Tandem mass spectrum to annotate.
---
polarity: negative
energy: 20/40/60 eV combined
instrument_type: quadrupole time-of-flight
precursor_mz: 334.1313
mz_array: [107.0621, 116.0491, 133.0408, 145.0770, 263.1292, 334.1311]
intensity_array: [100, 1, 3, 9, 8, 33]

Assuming [M-H]-, what neutral mass results? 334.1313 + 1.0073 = 335.1386 Da.
Entry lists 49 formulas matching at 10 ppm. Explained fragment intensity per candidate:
C18H17N5O2 +1.0 ppm, 99%
C13H20F3N5S -1.7 ppm, 100%
C16H16F3N5 +8.3 ppm, 100%
Although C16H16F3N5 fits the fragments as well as C18H17N5O2 does, the formula is C18H17N5O2 (+1.0 ppm, RDBE 13).
Observed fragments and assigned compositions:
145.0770 C9H9N2-, loss of C9H7N3O2
133.0408 C7H5N2O-, loss of C11H11N3O
107.0621 C6H7N2-, loss of C12H9N3O2
The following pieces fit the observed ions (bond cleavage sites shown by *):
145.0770 *c1cccc(-n2cccn2)c1
133.0408 *C(=O)Nc1cnccc1C
107.0621 *Nc1cnccc1C
All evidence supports C18H17N5O2 with the connectivity Cc1ccncc1NC(=O)C(=O)NCc1cccc(-n2cccn2)c1.
